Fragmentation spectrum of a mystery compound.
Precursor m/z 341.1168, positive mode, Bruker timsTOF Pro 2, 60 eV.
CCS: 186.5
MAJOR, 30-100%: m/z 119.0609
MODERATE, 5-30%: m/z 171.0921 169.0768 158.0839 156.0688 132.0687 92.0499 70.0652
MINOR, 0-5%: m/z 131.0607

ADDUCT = [M+H]+
NEUTRAL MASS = 340.1091
PRECURSOR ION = C18H18ClN4O+
FORMULA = C18H17ClN4O
SMILES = c1(NC(=O)N2CCCC2c2nc3ccccc3[nH]2)ccc(Cl)cc1
